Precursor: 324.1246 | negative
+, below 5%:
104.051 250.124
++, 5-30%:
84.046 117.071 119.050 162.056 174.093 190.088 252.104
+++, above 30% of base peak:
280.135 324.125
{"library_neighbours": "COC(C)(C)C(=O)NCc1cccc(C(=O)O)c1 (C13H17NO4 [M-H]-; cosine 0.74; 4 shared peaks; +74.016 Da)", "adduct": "[M-H]-", "candidate_formulas": "C19H19NO4 (+1.4 ppm), C13H25Cl2N3O2 (-1.6 ppm), C14H20ClN5O2 (+4.1 ppm), C9H20FN7O3S (-4.2 ppm), C13H21F2NO6 (-5.6 ppm); 45 CHNOPSFCl formulas within 10 ppm", "formula": "C19H19NO4", "fragments": "280.135 C18H18NO2-; 252.104 C16H14NO2-; 190.088 C11H12NO2-; 174.093 C11H12NO-; 162.056 C9H8NO2-; 119.050 C8H7O-; 117.071 C9H9-; 84.046 C4H6NO-", "smiles": "O=C(O)c1ccc(CNC(=O)C2CCOC2c2ccccc2)cc1", "instrument": "Bruker timsTOF Pro 2", "collision_energy": "20/40/60 eV combined", "ccs": "184.3"}
